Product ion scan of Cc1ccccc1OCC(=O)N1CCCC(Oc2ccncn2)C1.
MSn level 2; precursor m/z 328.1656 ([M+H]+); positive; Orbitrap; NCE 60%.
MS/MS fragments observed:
strong (>30%): 83.0725 [C5H9N+] 84.0804 [C5H10N+] 91.0538 [C7H7+] 121.0644 [C8H9O+] 125.0831 [C7H11NO+]
medium (5-30%): 68.0491 [C4H6N+] 82.0648 [C5H8N+] 93.0695 [C7H9+] 96.0804 [C6H10N+] 97.0882 [C6H11N+] 109.0644 [C7H9O+] 119.0600 [C7H7N2+]
